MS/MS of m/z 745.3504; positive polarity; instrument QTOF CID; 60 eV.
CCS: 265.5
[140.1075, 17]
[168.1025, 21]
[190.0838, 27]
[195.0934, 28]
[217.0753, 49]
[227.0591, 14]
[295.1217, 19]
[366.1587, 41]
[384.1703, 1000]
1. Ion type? [2M+Na]+
2. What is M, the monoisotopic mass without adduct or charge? 361.1802
3. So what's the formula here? C19H24FN3O3
4. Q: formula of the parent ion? C38H48F2N6NaO6+
5. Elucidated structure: CC(NC(=O)C1CCCC1)C(=O)Nc1ccc(F)c(N2CCCC2=O)c1
